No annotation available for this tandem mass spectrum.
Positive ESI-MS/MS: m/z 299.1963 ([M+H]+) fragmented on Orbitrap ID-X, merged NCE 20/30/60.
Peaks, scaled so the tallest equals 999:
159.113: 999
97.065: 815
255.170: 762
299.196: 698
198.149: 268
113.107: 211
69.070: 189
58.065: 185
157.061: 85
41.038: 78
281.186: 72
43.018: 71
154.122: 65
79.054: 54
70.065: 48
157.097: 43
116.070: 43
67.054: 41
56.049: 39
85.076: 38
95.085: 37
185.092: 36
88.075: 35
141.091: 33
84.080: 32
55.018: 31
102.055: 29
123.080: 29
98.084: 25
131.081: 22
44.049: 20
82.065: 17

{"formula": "C15H26N2O4", "groups": "carboxylic acid, amide, tertiary amine", "smiles": "CC1OC(C)C(C(=O)N2CCCN(CC(=O)O)CC2)C1C"}
